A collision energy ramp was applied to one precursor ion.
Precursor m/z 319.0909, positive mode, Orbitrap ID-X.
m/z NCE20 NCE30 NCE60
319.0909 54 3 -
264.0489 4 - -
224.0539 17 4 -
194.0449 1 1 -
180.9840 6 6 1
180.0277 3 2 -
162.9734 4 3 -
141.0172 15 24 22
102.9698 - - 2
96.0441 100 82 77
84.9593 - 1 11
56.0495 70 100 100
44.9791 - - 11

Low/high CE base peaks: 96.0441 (C5H6NO+) / 56.0495 (C3H6N+).
Adduct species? [M+H]+. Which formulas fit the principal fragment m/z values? 224.0539 C11H11FNOS+; 141.0172 C7H6FS+; 96.0441 C5H6NO+; 56.0495 C3H6N+; 44.9791 CHS+. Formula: C16H15FN2O2S. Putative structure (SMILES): O=C(CSc1ccc(F)cc1)N1CC(Oc2ccncc2)C1.
